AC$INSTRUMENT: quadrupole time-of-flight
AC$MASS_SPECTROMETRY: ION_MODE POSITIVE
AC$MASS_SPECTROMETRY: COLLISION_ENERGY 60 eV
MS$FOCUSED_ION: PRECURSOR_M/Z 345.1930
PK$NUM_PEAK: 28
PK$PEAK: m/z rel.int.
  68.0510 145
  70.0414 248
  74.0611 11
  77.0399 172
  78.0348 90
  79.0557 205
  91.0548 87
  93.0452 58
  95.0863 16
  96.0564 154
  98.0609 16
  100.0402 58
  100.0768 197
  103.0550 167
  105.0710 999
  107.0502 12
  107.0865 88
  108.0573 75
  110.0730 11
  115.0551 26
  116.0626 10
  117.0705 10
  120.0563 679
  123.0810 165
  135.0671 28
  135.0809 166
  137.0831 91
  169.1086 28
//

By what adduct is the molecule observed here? [M+H]+. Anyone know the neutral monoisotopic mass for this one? 344.1848. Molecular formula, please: C18H24N4O3. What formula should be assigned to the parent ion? C18H25N4O3+. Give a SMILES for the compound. COC1CC(c2ncn[nH]2)N(C(=O)CCOc2cc(C)cc(C)c2)C1.
